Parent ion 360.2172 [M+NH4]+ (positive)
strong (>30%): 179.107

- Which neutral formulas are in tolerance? C21H26O4 (+0.8 ppm), C14H32ClN2O3P (-1.6 ppm), C16H27ClN4O2 (+3.3 ppm), C22H27FS (+4.7 ppm); 20 CHNOPSFCl formulas within 5 ppm
- Which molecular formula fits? C21H26O4
- Fragmentation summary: 179.107 C11H15O2+
- To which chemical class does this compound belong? Methoxybenzenes
- Canonical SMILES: C(c1ccc(OC)c(OC)c1)C(C)Oc1ccc(CC=C)cc1OC
- Instrument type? Orbitrap ID-X
- Collision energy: 15% (normalized)
